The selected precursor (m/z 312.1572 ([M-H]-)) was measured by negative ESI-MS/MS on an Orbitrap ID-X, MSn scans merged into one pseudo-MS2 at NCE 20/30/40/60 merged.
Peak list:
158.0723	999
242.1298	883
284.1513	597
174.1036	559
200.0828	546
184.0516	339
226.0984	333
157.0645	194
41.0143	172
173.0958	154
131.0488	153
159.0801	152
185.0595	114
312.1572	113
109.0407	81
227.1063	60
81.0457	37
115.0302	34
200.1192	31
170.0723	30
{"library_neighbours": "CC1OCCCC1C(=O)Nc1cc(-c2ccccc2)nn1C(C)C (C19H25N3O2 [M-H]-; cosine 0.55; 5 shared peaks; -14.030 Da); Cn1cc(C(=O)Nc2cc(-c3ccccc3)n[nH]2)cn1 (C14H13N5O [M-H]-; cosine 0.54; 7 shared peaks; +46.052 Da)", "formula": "C15H19N7O", "fragments": "242.1298 C14H16N3O-, 226.0984 C13H12N3O-, 200.0828 C11H10N3O-, 184.0516 C10H6N3O-, 174.1036 C10H12N3-, 173.0958 C10H11N3-, 158.0723 C9H8N3-, 157.0645 C9H7N3-", "groups": "amide, benzene ring, imidazole", "smiles": "n1c(C(C)C)[nH]c2cc(NC(=O)CCCn3cnnn3)ccc12"}
